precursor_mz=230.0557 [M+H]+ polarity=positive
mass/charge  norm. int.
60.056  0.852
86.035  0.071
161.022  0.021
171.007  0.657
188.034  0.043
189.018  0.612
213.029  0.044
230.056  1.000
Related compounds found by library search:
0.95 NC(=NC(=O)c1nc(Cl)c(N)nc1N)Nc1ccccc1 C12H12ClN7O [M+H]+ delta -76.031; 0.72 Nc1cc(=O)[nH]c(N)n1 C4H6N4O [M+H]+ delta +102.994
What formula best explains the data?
C6H8ClN7O
Note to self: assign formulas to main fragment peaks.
171.007 C5H4ClN4O+, 86.035 C2H4N3O+, 60.056 CH6N3+
Into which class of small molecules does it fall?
Organoheterocyclic compounds > Diazines > Pyrazines
Q: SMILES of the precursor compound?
NC(N)=NC(=O)c1nc(Cl)c(N)nc1N
Record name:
Amiloride
Instrument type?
Orbitrap ID-X
Which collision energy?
NCE 20
